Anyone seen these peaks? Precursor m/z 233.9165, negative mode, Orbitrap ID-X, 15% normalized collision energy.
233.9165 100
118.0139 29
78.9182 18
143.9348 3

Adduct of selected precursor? [M+Cl]-. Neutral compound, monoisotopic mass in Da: 198.9480. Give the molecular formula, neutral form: C3H6BrNO4. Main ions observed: 118.0139 C3H4NO4-; 78.9182 Br-. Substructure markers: 78.9182 = bromide. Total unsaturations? 1. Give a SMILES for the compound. C(O)C(Br)(CO)[N+](=O)[O-]. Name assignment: bronopol.
